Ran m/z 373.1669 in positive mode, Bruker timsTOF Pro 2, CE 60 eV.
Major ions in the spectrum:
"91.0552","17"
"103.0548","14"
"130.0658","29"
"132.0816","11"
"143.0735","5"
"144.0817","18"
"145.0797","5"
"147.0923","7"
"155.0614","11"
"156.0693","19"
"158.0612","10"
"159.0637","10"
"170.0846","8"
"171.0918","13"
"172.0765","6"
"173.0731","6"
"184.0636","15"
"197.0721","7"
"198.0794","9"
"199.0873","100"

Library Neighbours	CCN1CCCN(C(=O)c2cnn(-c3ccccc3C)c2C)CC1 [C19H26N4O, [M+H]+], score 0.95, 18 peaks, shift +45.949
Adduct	[M+H]+
Formula	C22H20N4O2
Fragments	199.0873 C12H11N2O+; 156.0693 C10H8N2+; 130.0658 C9H8N+
Smiles	Cc1ccccc1-n1ncc(C(=O)NCc2ncc(-c3ccccc3)o2)c1C
